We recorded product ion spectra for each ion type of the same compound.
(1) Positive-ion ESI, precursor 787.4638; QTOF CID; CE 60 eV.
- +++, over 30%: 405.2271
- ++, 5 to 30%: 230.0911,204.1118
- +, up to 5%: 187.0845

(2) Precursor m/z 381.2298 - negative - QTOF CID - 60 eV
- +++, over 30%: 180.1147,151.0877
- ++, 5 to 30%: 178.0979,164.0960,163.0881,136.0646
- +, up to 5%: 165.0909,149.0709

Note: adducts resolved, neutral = 382.2373 from 787.4638 as [2M+Na]+; 382.2371 from 381.2298 as [M-H]-.
Q: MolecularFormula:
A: C22H30N4O2
Q: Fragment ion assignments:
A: from the [M-H]- precursor, 180.1147 C9H14N3O-, 164.0960 C9H12N2O-, 163.0881 C9H11N2O-, 151.0877 C8H11N2O-, 136.0646 C7H8N2O-
Q: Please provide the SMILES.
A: CCc1n[nH]c(=O)c(CNC(=O)NC2c3ccccc3CCCC2C)c1CC
